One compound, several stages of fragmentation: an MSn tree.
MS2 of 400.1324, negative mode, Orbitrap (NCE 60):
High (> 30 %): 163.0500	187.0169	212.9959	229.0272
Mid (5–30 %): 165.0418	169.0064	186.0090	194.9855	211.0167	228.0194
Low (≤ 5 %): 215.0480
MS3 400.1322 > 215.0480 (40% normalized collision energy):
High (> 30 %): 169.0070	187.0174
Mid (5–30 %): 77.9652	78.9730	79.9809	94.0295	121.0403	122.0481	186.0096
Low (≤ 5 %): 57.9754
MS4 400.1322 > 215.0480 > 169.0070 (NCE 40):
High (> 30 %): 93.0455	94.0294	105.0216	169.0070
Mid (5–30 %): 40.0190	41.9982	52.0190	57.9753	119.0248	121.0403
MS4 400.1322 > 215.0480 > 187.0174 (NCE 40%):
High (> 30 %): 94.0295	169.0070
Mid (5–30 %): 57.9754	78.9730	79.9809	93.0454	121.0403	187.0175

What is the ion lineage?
C20H22N3O4S- -(C12H11NO)-> C8H11N2O3S- -(C2H6O)-> C6H5N2O2S-
C20H22N3O4S- -(C12H11NO)-> C8H11N2O3S- -(C2H4)-> C6H7N2O3S-
1. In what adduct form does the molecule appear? [M-H]-
2. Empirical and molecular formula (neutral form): C20H23N3O4S
3. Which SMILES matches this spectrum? CCOc1ccc(NC(C)=O)cc1S(=O)(=O)NCCc1c[nH]c2ccccc12
